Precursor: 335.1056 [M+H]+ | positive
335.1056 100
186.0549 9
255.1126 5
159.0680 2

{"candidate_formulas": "C13H22ClF3O2S (+0.6 ppm), C16H18N2O4S (-1.2 ppm), C17H19FN2S2 (+2.9 ppm); 46 CHNOPSFCl formulas within 5 ppm", "formula": "C16H18N2O4S", "smiles": "N1(C(=O)c2ccc(-c3ccco3)nc2C)CCC(S(C)(=O)=O)C1", "instrument": "Orbitrap ID-X", "collision_energy": "NCE 20"}
